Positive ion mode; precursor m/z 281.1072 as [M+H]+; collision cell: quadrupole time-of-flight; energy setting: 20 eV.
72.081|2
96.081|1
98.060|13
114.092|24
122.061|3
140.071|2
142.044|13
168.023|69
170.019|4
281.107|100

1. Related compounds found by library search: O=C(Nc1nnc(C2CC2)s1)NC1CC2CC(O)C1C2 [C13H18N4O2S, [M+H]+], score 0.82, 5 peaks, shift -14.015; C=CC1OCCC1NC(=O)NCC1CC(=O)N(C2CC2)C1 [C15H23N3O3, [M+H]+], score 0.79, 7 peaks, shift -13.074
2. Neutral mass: 280.0994
3. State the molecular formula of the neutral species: C12H16N4O2S
4. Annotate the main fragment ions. 168.023 C6H6N3OS+; 114.092 C6H12NO+; 98.060 C5H8NO+
5. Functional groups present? alcohol, urea, piperidine
6. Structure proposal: O=C(Nc1nnc(C2CC2)s1)N1CCC2CC2(O)C1
7. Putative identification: rac-(1R,6R)-N-(5-cyclopropyl-1,3,4-thiadiazol-2-yl)-1-hydroxy-3-azabicyclo[4.1.0]heptane-3-carboxamide
